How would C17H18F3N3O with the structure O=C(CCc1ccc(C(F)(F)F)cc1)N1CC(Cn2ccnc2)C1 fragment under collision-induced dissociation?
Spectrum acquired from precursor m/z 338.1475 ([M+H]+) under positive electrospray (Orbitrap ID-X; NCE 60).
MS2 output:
m/e;I(rel)
68.049;5
69.044;23
70.065;100
81.044;18
82.052;4
94.065;3
106.052;4
107.060;17
108.068;3
109.076;31
119.060;5
121.076;20
133.044;23
138.102;6
139.086;4
153.051;67
159.041;11
164.082;3
173.057;22
181.046;4
